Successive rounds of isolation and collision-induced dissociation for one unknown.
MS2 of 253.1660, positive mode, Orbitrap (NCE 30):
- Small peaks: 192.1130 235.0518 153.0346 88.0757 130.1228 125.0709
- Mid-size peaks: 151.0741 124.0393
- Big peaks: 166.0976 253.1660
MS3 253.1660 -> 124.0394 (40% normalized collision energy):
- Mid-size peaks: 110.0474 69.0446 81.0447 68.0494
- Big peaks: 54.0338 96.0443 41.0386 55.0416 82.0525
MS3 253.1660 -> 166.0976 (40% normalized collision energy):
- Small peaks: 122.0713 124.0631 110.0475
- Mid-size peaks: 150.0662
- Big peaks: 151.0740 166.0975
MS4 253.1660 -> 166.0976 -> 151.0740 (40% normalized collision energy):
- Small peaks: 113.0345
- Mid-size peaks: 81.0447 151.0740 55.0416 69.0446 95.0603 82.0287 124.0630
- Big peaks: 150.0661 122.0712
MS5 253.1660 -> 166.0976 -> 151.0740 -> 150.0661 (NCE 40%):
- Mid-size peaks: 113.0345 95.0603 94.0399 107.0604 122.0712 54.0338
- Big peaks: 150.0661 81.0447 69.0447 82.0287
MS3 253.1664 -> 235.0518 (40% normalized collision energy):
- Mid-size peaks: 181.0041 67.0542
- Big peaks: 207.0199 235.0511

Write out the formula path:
C12H21N4O2+ -(C4H9NO)-> C8H12N3O+ -(CH3)-> C7H9N3O+ -(H)-> C7H8N3O+
The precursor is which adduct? [M+H]+
What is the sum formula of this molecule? C12H20N4O2
Structure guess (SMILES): COc1c(C)ncnc1N1CCN(CCO)CC1
